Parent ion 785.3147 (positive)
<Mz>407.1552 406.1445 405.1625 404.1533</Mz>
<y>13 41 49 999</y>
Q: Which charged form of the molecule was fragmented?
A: [2M+Na]+
Q: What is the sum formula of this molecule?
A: C20H23N5OS
Q: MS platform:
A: Bruker timsTOF Pro 2
Q: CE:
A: 40 eV
Q: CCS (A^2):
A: 264.3
